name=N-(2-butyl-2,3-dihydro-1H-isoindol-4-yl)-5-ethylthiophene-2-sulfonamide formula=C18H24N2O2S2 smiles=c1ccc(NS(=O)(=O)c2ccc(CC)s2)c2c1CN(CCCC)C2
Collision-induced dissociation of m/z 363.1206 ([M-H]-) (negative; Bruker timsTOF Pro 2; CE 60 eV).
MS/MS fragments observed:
111.0276 100 C6H7S-
225.0491 13
319.0602 11 C15H15N2O2S2-
174.9888 9 C6H7O2S2-
305.0423 7 C14H13N2O2S2-
317.0422 4
240.0719 4
203.1178 3
143.0611 3 C9H7N2-
131.0606 3 C8H7N2-
191.0611 3
110.0073 3 C5H4NS-
96.0042 2 C5H4S-
292.0470 2 C14H14NO2S2-
210.0250 2
CCS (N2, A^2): 193.0
